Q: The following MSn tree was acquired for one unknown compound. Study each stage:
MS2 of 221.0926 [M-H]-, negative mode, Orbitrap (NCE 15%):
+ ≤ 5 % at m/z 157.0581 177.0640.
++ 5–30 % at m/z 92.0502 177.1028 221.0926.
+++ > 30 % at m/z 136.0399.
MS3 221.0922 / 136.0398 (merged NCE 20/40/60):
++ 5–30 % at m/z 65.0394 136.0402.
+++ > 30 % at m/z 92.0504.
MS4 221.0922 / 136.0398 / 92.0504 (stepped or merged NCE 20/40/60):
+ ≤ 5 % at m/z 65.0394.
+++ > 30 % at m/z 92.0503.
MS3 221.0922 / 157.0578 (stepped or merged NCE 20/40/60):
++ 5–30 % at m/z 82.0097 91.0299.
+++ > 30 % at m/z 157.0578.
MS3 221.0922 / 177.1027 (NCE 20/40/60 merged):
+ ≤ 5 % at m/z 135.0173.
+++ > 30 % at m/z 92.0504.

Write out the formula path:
C11H13N2O3-, minus C4H7NO gives C7H6NO2-, minus CO2 gives C6H6N-
C11H13N2O3-, minus CO2 gives C10H13N2O-
1. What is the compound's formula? C11H14N2O3
2. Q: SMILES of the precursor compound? CC(C)NC(=O)Nc1cccc(C(=O)O)c1
